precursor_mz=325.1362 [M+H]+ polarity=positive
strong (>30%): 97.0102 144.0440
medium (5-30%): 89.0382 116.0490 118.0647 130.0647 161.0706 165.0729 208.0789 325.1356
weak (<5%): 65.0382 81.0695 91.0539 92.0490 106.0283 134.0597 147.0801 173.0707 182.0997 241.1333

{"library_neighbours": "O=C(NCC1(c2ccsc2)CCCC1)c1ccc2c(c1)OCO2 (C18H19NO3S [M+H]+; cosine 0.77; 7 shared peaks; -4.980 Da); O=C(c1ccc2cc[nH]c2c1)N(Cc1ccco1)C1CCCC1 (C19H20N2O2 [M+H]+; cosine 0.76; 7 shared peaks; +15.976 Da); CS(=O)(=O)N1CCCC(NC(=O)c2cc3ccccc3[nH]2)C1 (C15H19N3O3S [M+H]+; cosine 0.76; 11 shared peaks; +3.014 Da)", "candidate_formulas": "C19H20N2OS (-2.2 ppm), C13H22ClF5O (+3.1 ppm), C13H25ClN2O3S (+4.6 ppm); 26 CHNOPSFCl formulas within 5 ppm", "formula": "C19H20N2OS", "smiles": "O=C(NCC1(c2ccsc2)CCCC1)c1cc2ccccc2[nH]1", "instrument": "Orbitrap ID-X", "collision_energy": "NCE 20/30/60 merged"}
